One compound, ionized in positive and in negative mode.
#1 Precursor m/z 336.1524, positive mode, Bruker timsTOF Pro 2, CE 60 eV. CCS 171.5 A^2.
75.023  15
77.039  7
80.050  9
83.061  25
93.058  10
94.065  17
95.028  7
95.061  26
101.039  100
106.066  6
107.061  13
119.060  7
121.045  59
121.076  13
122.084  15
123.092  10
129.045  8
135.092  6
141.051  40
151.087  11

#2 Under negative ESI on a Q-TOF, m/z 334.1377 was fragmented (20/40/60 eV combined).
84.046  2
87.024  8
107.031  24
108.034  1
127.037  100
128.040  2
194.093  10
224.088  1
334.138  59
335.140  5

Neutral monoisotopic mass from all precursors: 335.1451 from 336.1524 as [M+H]+; 335.1450 from 334.1377 as [M-H]-.
Formula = C17H19F2N3O2
Fragments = from the [M+H]+ precursor, 141.051 C8H7F2+, 121.045 C8H6F+, 101.039 C8H5+, 95.061 C5H7N2+, 83.061 C4H7N2+
Smiles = Cn1nccc1C1OCCC1C(=O)NCCc1cc(F)cc(F)c1
